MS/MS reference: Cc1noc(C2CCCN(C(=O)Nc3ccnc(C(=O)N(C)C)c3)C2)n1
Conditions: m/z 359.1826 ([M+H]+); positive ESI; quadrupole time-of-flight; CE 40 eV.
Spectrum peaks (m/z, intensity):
DOMINANT [above 30% of base peak]: 119.0244 [C6H3N2O+], 147.0195 [C7H3N2O2+], 192.0775 [C9H10N3O2+] | INTERMEDIATE [5-30%]: 139.0872 [C7H11N2O+], 168.1138 [C8H14N3O+] | MINOR [below 5%]: 137.0353 [C6H5N2O2+], 165.0302
CCS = 186.2
